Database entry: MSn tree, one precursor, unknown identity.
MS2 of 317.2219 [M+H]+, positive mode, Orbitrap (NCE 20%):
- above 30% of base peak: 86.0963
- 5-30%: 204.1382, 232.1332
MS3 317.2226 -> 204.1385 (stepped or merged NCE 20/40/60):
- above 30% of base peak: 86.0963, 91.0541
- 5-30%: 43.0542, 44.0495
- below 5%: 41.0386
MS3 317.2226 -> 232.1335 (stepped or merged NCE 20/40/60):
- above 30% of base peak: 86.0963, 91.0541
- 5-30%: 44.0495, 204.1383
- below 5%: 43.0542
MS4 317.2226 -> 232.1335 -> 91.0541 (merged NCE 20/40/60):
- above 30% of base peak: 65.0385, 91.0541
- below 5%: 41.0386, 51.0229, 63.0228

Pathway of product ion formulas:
C19H29N2O2+ -(C6H11NO)-> C13H18NO+
C19H29N2O2+ -(C5H11N)-> C14H18NO2+ -(C7H11NO2)-> C7H7+
{"formula": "C19H28N2O2", "smiles": "CC(C)CC(NC(=O)Cc1ccccc1)C(=O)N1CCCCC1"}
